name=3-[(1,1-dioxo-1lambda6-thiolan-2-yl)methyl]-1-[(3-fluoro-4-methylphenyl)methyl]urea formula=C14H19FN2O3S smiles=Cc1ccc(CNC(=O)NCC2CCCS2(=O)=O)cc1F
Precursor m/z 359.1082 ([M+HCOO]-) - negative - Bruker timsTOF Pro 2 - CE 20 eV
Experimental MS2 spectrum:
148.0432	9 C5H10NO2S-
174.0237	3
181.0779	100 C9H10FN2O-
313.1022	59 C14H18FN2O3S-
359.1094	7
